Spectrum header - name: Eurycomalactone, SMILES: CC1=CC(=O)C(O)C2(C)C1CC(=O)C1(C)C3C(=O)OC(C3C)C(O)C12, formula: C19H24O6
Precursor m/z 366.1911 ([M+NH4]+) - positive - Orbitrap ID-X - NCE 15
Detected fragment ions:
mz,intensity,formula
301.142,2,C18H21O4+
303.159,4,C18H23O4+
331.153,10,C19H23O5+
349.164,100,C19H25O6+
